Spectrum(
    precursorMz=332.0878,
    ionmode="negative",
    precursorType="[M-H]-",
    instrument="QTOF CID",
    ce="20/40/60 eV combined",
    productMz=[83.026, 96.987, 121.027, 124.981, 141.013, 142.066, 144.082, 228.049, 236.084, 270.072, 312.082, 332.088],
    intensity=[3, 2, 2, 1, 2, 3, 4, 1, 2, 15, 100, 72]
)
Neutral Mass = 333.0947
Candidate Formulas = C16H16FN3O2S (+1.1 ppm), C9H20ClN3O8 (+3.6 ppm), C12H25Cl2NO3S (+5.6 ppm), C10H21ClFN3O4S (+7.6 ppm), C12H22ClF2NO3S (-7.9 ppm); 72 CHNOPSFCl formulas within 10 ppm
Formula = C16H16FN3O2S
Groups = amide; benzene ring; pyrrolidine; thiazole
Smiles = CC(=O)Nc1nc(C(=O)N2CCC(F)(c3ccccc3)C2)cs1
Name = N-[4-(3-fluoro-3-phenylpyrrolidine-1-carbonyl)-1,3-thiazol-2-yl]acetamide
